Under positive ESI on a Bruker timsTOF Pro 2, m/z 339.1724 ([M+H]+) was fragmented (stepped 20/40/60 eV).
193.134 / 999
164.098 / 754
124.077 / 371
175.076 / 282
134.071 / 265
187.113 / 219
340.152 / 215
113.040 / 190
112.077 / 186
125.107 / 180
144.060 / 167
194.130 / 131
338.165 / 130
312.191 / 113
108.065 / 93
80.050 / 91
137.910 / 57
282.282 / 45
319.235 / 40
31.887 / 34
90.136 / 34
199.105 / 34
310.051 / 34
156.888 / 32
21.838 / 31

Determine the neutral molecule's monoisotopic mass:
338.1642
Based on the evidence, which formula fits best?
C17H23FN2O4
Give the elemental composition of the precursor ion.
C17H24FN2O4+
Record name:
1-[2-(4-fluorophenoxy)-2-methylpropanoyl]-2-(methoxymethyl)pyrrolidine-2-carboxamide
Annotated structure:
COCC1(C(N)=O)CCCN1C(=O)C(C)(C)Oc1ccc(F)cc1
